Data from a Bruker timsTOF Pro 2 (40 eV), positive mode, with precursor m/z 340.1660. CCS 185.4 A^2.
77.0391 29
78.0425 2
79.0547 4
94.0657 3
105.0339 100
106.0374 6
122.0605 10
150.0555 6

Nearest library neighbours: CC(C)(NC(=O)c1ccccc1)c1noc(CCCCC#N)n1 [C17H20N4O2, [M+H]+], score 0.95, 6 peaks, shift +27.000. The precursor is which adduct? [M+H]+. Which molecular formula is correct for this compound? C19H21N3O3. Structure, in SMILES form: O=C(c1cc(CC)[nH]c(=O)c1)N1CCN(C(=O)c2ccccc2)CC1.
